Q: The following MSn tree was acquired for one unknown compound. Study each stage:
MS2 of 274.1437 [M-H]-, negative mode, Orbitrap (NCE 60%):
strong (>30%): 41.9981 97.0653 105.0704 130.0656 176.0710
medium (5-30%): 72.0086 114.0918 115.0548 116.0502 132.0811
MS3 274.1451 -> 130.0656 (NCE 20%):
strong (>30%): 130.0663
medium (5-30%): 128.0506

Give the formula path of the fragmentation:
C16H20NO3- -(C7H12O3)-> C9H8N-
formula	C16H21NO3
smiles	CC(C)(C)CC(=O)N1Cc2ccccc2CC1C(=O)O
